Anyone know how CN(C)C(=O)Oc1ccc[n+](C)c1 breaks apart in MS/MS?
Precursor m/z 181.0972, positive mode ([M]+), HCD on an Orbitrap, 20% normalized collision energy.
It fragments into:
- 72.0441 / 1.000
- 124.0754 / 0.394
- 181.0972 / 0.849
